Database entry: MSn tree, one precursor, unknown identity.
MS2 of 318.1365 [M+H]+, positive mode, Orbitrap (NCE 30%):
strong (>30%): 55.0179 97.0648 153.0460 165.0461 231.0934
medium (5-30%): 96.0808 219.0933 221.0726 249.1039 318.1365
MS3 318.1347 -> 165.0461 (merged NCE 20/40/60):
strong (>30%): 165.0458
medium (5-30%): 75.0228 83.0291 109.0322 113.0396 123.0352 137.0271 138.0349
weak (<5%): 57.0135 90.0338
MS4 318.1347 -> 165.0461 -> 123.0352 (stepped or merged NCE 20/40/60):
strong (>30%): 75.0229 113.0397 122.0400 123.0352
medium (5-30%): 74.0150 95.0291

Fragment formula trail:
C15H17FN5O2+ -(C7H11N3O)-> C8H6FN2O+ -(C2H2O)-> C6H4FN2+
Formula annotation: C15H16FN5O2
Canonical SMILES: OC1(Cn2ccnn2)CCN(c2nc3c(F)cccc3o2)CC1
